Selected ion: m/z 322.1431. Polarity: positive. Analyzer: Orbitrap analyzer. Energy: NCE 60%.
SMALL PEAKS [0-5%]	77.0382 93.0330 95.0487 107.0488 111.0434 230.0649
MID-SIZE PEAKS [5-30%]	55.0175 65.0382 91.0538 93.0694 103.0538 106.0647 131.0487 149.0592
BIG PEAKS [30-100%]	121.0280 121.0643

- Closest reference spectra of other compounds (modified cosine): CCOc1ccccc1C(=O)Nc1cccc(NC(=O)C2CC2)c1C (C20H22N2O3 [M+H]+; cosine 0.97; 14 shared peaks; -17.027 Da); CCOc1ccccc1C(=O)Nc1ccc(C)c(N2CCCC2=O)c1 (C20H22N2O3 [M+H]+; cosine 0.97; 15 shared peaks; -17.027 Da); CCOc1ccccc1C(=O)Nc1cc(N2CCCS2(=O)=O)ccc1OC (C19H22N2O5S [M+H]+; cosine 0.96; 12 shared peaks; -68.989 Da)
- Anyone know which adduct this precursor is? [M+H-H2O]+
- What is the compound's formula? C20H21NO4
- Putative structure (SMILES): CCOc1ccccc1C(=O)NCC(C)(O)c1cc2ccccc2o1
